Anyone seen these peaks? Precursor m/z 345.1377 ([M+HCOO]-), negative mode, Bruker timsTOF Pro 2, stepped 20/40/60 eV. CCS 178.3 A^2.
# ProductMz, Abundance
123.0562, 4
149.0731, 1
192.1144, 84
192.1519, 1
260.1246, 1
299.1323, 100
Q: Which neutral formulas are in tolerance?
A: C13H18F2N4O2 (-0.9 ppm), C16H17FN4O (+2.9 ppm), C12H26Cl2N2O2 (+7.9 ppm); 32 CHNOPSFCl formulas within 10 ppm
Q: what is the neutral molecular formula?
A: C13H18F2N4O2
Q: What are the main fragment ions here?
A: 299.1323 C13H17F2N4O2-; 192.1144 C10H14N3O-; 123.0562 C6H7N2O-
Q: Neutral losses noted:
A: CH2O2 (formic acid from the adduct) to 299.1323
Q: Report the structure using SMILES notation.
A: COc1ccnc(N2CCN(C(=O)NCC(F)F)CC2)c1
